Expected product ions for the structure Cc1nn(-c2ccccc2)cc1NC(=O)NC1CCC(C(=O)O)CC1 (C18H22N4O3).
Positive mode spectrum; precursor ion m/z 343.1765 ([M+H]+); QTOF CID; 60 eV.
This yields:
(77.040) 32 (C6H5+)
(97.040) 26 (C4H5N2O+)
(104.051) 34 (C7H6N+)
(117.058) 29
(128.050) 39 (C9H6N+)
(130.066) 100
(131.063) 54
(145.077) 28 (C9H9N2+)
(156.068) 24 (C10H8N2+)
(157.076) 86 (C10H9N2+)
(158.084) 44 (C10H10N2+)
(200.082) 38 (C11H10N3O+)
